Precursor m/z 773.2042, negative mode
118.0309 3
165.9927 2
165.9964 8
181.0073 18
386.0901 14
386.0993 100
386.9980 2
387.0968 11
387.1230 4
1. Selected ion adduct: [2M-H]-
2. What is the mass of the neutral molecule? 387.1053
3. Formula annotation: C19H18FN3O3S
4. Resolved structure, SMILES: N#Cc1ccc(S(=O)(=O)N2CCC(C(=O)Nc3ccc(F)cc3)CC2)cc1
5. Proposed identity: 1-(4-cyanobenzenesulfonyl)-N-(4-fluorophenyl)piperidine-4-carboxamide
6. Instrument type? Bruker timsTOF Pro 2
7. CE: 40 eV
8. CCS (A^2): 261.0
